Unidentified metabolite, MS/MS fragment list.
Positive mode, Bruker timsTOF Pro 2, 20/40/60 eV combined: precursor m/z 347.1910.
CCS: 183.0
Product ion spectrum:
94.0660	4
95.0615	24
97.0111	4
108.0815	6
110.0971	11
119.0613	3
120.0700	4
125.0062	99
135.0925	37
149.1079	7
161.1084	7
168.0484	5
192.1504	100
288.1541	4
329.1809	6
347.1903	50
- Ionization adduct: [M+H]+
- Can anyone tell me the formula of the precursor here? C18H27N4OS+
- What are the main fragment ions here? 329.1809 C18H25N4S+, 192.1504 C11H18N3+, 161.1084 C10H13N2+, 149.1079 C9H13N2+, 135.0925 C8H11N2+, 125.0062 C6H5OS+, 110.0971 C7H12N+, 95.0615 C5H7N2+
- Which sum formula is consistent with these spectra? C18H26N4OS
- Annotated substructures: amide; tertiary amine; piperidine; thiophene; pyrazole
- Any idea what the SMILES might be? Cc1ccc(C(=O)N(C)CC2CCCN(C)C2c2cnn(C)c2)s1
- Name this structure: N,5-dimethyl-N-{[(2R,3S)-1-methyl-2-(1-methyl-1H-pyrazol-4-yl)piperidin-3-yl]methyl}thiophene-2-carboxamide
